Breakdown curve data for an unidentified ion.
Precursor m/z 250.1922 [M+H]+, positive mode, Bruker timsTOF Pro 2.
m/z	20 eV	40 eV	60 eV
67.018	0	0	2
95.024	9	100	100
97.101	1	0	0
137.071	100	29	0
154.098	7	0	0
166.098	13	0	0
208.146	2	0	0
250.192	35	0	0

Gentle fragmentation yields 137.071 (C7H9N2O+) as the main ion, while stronger fragmentation makes 95.024 (C4H3N2O+) the main ion.
Fragments: 166.098 C8H12N3O+, 137.071 C7H9N2O+, 95.024 C4H3N2O+
Formula: C14H23N3O
Smiles: C=CCC(C)(C)CNC(=O)c1ccn(C(C)C)n1
